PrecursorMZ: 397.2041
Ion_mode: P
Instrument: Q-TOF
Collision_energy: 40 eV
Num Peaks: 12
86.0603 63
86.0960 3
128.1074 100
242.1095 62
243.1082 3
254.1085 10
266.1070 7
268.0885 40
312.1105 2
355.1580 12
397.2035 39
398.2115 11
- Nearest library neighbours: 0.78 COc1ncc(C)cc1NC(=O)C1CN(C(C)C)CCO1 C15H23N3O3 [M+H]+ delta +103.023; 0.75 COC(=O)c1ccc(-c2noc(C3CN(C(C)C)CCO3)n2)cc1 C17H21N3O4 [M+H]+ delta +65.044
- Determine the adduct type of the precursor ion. [M+H]+
- Formulas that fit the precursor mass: C23H29N2O2P (+0.4 ppm), C22H25FN4O2 (+1.7 ppm), C19H35ClFO3P (-7.1 ppm); 79 CHNOPSFCl formulas within 10 ppm
- What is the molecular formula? C22H25FN4O2
- Annotated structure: CC(C)N1CCOC(C(=O)Nc2ccc3[nH]c(Cc4ccccc4F)nc3c2)C1
